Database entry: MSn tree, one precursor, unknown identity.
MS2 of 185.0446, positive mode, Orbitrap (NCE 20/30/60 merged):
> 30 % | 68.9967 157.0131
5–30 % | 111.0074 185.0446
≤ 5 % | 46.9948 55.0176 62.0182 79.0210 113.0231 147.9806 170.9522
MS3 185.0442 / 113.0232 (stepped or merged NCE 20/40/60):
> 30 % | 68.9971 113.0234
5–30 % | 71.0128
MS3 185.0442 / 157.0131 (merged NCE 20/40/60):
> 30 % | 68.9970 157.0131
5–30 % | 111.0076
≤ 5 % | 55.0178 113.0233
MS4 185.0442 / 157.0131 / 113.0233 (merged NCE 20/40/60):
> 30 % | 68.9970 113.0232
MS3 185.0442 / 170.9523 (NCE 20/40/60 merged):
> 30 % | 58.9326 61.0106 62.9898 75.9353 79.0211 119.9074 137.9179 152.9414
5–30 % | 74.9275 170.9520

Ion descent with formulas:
C8H9O5+, minus C3H4O2 gives C5H5O3+
C8H9O5+, minus C2H4 gives C6H5O5+, minus CO2 gives C5H5O3+
ADDUCT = [M+H]+
FORMULA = C8H8O5
SMILES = CCOc1cc(C(=O)O)oc(=O)c1
